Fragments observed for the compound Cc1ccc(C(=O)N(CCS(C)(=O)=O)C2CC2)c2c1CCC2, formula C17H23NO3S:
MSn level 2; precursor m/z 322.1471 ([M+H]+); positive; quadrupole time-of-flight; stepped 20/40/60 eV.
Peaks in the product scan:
m/z                   Relative intensity    Annotation
159.081               999                   C11H11O+
131.086               285                   C10H11+
91.055                241                   C7H7+
116.062               138                   C9H8+
115.055               64                    C9H7+
129.070               60                    C10H9+
